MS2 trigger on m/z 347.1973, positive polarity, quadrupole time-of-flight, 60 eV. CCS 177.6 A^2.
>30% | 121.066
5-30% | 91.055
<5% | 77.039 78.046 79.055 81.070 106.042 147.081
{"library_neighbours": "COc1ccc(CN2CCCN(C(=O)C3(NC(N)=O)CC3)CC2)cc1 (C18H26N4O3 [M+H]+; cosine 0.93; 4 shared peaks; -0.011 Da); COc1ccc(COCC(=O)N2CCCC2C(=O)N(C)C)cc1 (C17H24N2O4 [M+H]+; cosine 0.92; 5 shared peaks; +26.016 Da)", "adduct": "[M+H]+", "formula": "C19H26N2O4", "diagnostic_ions": "77.039 = phenyl", "rdbe": "8", "smiles": "COc1ccc(C2(C(=O)N3CCOC(C(N)=O)C3)CCCCC2)cc1"}
